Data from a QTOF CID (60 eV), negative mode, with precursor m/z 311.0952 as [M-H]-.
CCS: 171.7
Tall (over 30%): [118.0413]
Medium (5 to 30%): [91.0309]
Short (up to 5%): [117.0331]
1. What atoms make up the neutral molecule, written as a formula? C16H13FN4O2
2. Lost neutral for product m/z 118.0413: C10H8FNO2
3. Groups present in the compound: amide; benzene ring; pyridine; imidazole; aryl fluoride
4. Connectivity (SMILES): O=C(c1ccc2nc[nH]c2n1)N1CCOc2cccc(F)c2C1
